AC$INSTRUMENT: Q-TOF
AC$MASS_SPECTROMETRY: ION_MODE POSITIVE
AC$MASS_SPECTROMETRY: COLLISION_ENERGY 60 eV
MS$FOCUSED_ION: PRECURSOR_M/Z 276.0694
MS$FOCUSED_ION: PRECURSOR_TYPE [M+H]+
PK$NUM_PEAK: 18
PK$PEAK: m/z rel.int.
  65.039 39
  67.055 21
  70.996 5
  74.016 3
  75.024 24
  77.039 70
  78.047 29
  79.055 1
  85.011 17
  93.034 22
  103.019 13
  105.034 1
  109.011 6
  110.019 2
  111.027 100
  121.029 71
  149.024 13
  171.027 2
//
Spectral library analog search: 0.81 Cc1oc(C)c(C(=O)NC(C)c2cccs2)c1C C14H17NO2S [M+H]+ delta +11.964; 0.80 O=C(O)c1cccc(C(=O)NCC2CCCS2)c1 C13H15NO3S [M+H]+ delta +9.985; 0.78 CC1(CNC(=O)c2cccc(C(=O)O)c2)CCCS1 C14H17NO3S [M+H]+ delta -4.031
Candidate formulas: C14H13NO3S (+1.9 ppm), C8H14N5O2PS (+5.6 ppm), C11H12ClF2N3O (-5.7 ppm), C6H9F4N5O3 (-7.4 ppm), C7H13F3N3O3P (-9.2 ppm); 34 CHNOPSFCl formulas within 10 ppm
What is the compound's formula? C14H13NO3S
Annotate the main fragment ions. 121.029 C7H5O2+; 111.027 C6H7S+; 78.047 C6H6+; 77.039 C6H5+; 75.024 C6H3+
Seeing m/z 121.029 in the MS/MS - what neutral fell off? C7H9NOS
Diagnostic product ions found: 77.039 = phenyl
Equivalents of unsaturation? 9
Functional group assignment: carboxylic acid; amide; benzene ring; thiophene
Give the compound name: 3-{[2-(thiophen-3-yl)ethyl]carbamoyl}benzoic acid
2D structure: O=C(O)c1cccc(C(=O)NCCc2ccsc2)c1
